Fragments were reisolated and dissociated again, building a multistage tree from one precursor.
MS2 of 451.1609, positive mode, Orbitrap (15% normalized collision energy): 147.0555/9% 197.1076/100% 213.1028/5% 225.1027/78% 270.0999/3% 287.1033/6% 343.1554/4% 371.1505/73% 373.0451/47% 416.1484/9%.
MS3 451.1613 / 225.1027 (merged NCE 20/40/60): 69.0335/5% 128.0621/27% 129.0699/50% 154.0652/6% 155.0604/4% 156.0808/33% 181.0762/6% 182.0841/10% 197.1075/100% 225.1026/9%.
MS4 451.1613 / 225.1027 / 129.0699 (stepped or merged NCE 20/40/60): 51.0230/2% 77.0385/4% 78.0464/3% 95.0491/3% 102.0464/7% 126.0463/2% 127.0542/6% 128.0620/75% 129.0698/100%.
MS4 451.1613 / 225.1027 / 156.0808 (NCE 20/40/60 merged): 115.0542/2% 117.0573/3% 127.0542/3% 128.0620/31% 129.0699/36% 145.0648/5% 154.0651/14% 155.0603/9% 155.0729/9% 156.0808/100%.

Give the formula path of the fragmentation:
C23H23N4O6+, minus C9H10N2O5 gives C14H13N2O+, minus C3H3NO gives C11H10N+
Adduct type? [M+H]+. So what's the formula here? C23H22N4O6. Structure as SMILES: C12N(C(=O)C(C)(C)N1O)c1ccccc1C2(O)CC(C(=O)O)n1cnc2ccccc2c1=O.
